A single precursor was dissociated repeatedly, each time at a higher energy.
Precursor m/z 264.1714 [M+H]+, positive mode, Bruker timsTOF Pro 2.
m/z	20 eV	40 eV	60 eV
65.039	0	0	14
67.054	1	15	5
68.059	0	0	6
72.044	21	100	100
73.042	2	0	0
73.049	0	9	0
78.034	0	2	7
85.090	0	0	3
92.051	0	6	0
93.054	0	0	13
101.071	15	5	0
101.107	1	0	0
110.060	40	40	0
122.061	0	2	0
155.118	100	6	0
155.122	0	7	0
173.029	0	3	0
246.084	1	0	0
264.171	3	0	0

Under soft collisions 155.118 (C8H15N2O+) leads; under hard collisions 72.044 (C3H6NO+) leads.
FRAGMENTS: 155.118 C8H15N2O+; 110.060 C6H8NO+; 101.071 C4H9N2O+; 72.044 C3H6NO+; 67.054 C5H7+; 65.039 C5H5+
FORMULA: C14H21N3O2
SMILES: Cc1cccc(OC2CCN(C(=O)N(C)C)CC2)n1
